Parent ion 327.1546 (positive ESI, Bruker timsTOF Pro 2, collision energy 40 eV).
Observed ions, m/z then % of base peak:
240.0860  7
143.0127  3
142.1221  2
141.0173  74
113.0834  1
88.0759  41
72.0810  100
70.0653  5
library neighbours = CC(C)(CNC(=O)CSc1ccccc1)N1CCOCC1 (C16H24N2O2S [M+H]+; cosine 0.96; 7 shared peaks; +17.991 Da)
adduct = [M+H]+
neutral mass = 326.1464
formula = C16H23FN2O2S
rdbe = 6
groups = amide, tertiary amine, thioether, benzene ring, morpholine, aryl fluoride
smiles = CC(C)(CNC(=O)CSc1ccc(F)cc1)N1CCOCC1
